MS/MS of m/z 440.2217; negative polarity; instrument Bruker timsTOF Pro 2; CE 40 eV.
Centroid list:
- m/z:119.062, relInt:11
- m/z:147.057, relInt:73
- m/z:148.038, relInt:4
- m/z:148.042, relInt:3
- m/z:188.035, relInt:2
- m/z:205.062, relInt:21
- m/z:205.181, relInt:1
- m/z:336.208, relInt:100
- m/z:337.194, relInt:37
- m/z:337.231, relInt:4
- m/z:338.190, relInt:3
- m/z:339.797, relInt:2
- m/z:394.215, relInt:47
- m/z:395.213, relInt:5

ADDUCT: [M+HCOO]-
FORMULA: C23H29N3O3
SMILES: CC1(c2ccccc2)CCCN(C(=O)NCc2cccc(OCC(N)=O)c2)CC1
